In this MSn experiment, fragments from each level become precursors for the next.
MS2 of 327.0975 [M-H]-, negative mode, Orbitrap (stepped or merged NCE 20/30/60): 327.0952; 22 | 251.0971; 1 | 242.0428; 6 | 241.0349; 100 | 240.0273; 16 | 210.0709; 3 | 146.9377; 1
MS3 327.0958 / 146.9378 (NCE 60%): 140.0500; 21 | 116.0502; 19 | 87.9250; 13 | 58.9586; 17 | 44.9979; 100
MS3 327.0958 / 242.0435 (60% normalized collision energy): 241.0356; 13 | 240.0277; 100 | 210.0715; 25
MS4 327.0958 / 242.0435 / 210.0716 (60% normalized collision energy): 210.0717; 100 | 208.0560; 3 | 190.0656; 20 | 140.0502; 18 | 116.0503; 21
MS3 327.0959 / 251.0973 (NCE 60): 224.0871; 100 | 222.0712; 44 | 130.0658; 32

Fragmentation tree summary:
C18H16FN2OS-, minus C4H7NO gives C14H9FNS-, minus S gives C14H9FN-
{"formula": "C18H17FN2OS", "smiles": "CC(=O)NCCSc1c(-c2ccc(F)cc2)[nH]c2ccccc12"}
